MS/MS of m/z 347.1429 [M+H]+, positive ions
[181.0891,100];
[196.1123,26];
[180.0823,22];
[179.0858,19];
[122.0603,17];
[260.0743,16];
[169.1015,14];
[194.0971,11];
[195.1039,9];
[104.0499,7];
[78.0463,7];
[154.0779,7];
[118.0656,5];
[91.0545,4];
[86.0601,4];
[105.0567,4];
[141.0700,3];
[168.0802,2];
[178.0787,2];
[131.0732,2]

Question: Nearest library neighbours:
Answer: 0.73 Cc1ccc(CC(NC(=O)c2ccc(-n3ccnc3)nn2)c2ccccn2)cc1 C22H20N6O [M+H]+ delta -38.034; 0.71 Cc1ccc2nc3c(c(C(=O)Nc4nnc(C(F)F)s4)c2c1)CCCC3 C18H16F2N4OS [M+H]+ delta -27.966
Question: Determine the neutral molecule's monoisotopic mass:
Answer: 346.1351
Question: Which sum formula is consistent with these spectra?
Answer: C18H22N2O3S
Question: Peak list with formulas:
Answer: 260.0743 C14H14NO2S+; 118.0656 C8H8N+; 104.0499 C7H6N+; 91.0545 C7H7+; 78.0463 C6H6+
Question: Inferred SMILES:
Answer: Cc1cccc(S(=O)(=O)Nc2cccc(CN3CCOCC3)c2)c1
Question: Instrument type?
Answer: Bruker timsTOF Pro 2
Question: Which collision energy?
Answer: 40 eV
Question: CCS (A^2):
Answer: 183.1
